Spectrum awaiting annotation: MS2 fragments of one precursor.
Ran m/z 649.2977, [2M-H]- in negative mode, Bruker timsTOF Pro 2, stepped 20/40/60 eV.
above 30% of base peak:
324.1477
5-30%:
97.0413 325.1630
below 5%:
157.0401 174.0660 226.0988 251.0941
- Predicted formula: C17H19N5O2
- List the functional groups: amide, benzene ring, pyrrolidine, pyrazole
- Inferred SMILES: c1cccc2c(CC(=O)N3CCCC3c3noc(CC)n3)n[nH]c12
